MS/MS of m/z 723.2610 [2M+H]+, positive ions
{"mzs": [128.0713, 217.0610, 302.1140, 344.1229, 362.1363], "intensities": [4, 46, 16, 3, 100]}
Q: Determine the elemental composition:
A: C17H19N3O6
Q: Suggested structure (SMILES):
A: CCn1c(=O)[nH]c2cc(C(=O)N3CCOC(CC(=O)O)C3)ccc2c1=O
Q: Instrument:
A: Bruker timsTOF Pro 2
Q: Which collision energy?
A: stepped 20/40/60 eV
Q: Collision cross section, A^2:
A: 265.7
